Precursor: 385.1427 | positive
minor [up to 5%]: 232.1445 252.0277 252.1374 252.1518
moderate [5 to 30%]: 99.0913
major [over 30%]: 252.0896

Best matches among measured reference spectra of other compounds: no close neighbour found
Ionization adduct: [M+H]+
Neutral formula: C20H21ClN4O2
Which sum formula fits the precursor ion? C20H22ClN4O2+
MS2 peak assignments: 252.0896 C12H15ClN3O+, 99.0913 C5H11N2+
Resolved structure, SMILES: O=C(NCc1ccccc1)N1CCN(Cc2nc3cc(Cl)ccc3o2)CC1
MS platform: Orbitrap ID-X
Energy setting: NCE 20
